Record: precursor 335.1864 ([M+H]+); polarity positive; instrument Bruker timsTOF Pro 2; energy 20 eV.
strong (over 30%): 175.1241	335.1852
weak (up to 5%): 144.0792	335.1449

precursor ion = C20H23N4O+
fragments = 175.1241 C11H15N2+
formula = C20H22N4O
smiles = c1cccc2nc(CN3CCC(c4ccncc4)CC3)n(C)c(=O)c12
